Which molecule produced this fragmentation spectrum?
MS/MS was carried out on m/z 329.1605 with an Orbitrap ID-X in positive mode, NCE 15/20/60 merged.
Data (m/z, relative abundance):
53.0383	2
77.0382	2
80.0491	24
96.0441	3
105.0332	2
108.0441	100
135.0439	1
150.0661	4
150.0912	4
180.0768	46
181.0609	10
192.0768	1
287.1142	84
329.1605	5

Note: [M+H]+ assumed; M = 329.1605 - 1.0073 = 328.1532 Da.
At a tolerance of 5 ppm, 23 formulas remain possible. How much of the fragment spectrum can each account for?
C17H20N4O3 -1.0 ppm, 100%
C12H21ClN8O +1.6 ppm, 100%
C11H21N8O2P +2.2 ppm, 97%
C10H20N10OS -3.1 ppm, 100%
C14H21FN4O4 -4.4 ppm, 70%
Result: C17H20N4O3 (-1.0 ppm, RDBE 10). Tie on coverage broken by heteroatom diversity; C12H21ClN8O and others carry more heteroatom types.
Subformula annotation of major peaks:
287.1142 C14H15N4O3+, loss of propene (C3H6)
180.0768 C8H10N3O2+, loss of C9H11NO
150.0912 C9H12NO+, loss of C8H9N3O2
150.0661 C7H8N3O+, loss of C10H13NO2
108.0441 C6H6NO+, loss of C11H15N3O2
80.0491 C5H6N+, loss of C12H15N3O3
Explained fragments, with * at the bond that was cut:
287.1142 *Oc1ncccc1CNC(=O)c1cc2c(nn1)CCOC2
180.0768 *NC(=O)c1cc2c(nn1)CCOC2
150.0912 *Cc1cccnc1OC(C)C
108.0441 *Cc1cccnc1O*
In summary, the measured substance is CC(C)Oc1ncccc1CNC(=O)c1cc2c(nn1)CCOC2, of composition C17H20N4O3.
